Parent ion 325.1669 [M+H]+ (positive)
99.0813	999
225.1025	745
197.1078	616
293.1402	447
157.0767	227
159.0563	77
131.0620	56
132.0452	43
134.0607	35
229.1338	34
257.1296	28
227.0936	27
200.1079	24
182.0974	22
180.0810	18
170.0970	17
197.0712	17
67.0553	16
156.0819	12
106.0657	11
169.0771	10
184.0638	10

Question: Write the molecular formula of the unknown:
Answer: C18H20N4O2
Question: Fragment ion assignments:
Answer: 293.1402 C17H17N4O+, 225.1025 C14H13N2O+, 197.1078 C13H13N2+, 157.0767 C10H9N2+, 99.0813 C6H11O+
Question: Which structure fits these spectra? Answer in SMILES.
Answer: COC1(c2noc(C(c3ccccc3)n3cccn3)n2)CCCC1
Question: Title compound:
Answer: 3-(1-methoxycyclopentyl)-5-[phenyl(1H-pyrazol-1-yl)methyl]-1,2,4-oxadiazole
Question: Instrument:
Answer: Bruker timsTOF Pro 2
Question: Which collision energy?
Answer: 20 eV
